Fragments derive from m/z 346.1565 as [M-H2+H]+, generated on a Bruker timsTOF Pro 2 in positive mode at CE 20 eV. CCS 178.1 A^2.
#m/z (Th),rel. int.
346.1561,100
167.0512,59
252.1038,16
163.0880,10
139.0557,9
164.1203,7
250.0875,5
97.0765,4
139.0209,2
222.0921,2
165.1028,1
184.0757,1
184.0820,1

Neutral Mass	347.1645
Precursor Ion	C18H21FN3O3+
Fragments	252.1038 C13H15FNO3+, 250.0875 C13H13FNO3+, 167.0512 C9H8FO2+, 139.0557 C8H8FO+, 97.0765 C5H9N2+
Formula	C18H22FN3O3
Rdbe	9
Groups	amide; benzene ring; pyrazole; aryl fluoride
Smiles	CCOc1c(F)cccc1C(=O)NC1CCOC1c1cnn(C)c1C
